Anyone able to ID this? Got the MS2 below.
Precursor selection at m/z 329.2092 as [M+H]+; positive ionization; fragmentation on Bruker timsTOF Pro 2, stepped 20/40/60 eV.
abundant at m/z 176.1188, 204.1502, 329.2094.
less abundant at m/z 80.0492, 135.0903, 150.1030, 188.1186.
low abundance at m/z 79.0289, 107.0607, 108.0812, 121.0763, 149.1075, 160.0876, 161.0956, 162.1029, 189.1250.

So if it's [M+H]+, the molecule itself is 329.2092 - 1.0073 = 328.2019 Da.
Neutral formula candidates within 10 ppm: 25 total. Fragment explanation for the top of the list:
C14H25FN6O2 -1.2 ppm, 89%
C17H24N6O +2.3 ppm, 89%
C15H29N4O2P -2.7 ppm, 84%
Tied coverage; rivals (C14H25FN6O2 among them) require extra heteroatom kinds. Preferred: C17H24N6O, +2.3 ppm, RDBE 9.
Product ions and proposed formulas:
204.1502 C12H18N3+, loss of C5H7N3O
188.1186 C11H14N3+, loss of C6H11N3O
176.1188 C10H14N3+, loss of C7H11N3O
150.1030 C8H12N3+, loss of C9H13N3O
135.0903 C8H11N2+, loss of C9H14N4O
80.0492 C5H6N+, loss of C12H19N5O
Each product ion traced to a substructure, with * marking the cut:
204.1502 *C1CCCN(c2ccnc(C(C)C)n2)C1
80.0492 *C1CCCN(*)C1
Solution: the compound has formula C17H24N6O and SMILES CNC(=O)c1ccn(C2CCCN(c3ccnc(C(C)C)n3)C2)n1.
